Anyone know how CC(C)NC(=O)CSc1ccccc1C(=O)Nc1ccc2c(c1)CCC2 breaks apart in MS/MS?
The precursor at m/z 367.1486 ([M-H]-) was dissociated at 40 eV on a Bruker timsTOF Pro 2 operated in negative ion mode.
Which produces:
121.0120	3	C7H5S-
130.0673	3	C9H8N-
132.0818	14	C9H10N-
149.0066	100	C8H5OS-
234.0585	10	C12H12NO2S-
Collision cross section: 193.0
